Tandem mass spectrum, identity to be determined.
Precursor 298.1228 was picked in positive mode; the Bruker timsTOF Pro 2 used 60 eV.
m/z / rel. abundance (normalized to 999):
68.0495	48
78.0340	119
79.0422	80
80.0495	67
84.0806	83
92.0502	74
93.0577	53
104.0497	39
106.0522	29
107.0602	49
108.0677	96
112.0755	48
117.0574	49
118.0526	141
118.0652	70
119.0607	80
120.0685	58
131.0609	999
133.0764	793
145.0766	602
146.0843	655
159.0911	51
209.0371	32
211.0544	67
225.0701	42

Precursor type [M+H]+; M(neutral) = 298.1228 - 1.0073 = 297.1155 Da.
Elemental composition C13H19N3O3S (+2.7 ppm, RDBE 6), picked from 30 formulas within 10 ppm.
Formulas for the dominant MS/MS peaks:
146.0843 C9H10N2+, loss of C4H10NO3S
145.0766 C9H9N2+, loss of C4H11NO3S
133.0764 C8H9N2+, loss of C5H11NO3S
131.0609 C8H7N2+, loss of C5H13NO3S
118.0526 C7H6N2+, loss of C6H14NO3S
Structure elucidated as CN1CC(N(C)c2ccc(S(C)(=O)=O)cn2)CCC1=O; its formula is C13H19N3O3S.
